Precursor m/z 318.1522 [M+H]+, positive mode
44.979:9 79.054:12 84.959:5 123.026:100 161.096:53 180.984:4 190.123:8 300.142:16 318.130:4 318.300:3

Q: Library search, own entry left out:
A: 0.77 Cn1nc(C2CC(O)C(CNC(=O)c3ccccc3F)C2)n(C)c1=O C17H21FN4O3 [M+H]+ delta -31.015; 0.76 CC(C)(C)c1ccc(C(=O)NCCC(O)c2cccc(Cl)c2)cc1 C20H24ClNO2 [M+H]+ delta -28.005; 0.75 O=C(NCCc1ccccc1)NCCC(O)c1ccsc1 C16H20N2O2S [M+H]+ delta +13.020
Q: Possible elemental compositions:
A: C18H23NO2S (-0.1 ppm), C12H22F3NO5 (-0.3 ppm), C16H17F2N5 (-0.9 ppm), C13H24ClN5S (+2.6 ppm); 18 CHNOPSFCl formulas within 5 ppm
Q: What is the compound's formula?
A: C18H23NO2S
Q: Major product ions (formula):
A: 300.142 C18H22NOS+; 161.096 C11H13O+; 123.026 C7H7S+
Q: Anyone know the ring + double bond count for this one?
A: 8
Q: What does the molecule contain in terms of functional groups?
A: amide; alcohol; benzene ring; thiophene
Q: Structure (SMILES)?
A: CC(C)(C)c1ccc(C(=O)NCCC(O)c2cccs2)cc1
Q: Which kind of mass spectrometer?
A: Orbitrap ID-X
Q: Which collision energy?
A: NCE 20/45/60 merged
